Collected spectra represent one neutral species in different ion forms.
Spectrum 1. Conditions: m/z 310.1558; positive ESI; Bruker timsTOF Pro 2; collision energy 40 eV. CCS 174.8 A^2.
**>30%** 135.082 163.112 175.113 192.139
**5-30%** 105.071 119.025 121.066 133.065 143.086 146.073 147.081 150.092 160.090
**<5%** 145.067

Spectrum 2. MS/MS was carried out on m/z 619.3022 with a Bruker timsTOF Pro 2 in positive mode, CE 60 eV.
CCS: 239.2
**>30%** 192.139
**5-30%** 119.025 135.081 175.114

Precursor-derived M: 309.1485 from 310.1558 as [M+H]+, 309.1475 from 619.3022 as [2M+H]+.
formula: C18H19N3O2
fragments: from the [M+H]+ precursor, 192.139 C12H18NO+, 175.113 C12H15O+, 163.112 C11H15O+, 160.090 C9H10N3+, 135.082 C9H11O+
smiles: COc1ccc2c(c1)C(C)CN(C(=O)c1cc(C#N)c[nH]1)CC2
name: 5-(8-methoxy-1-methyl-2,3,4,5-tetrahydro-1H-3-benzazepine-3-carbonyl)-1H-pyrrole-3-carbonitrile
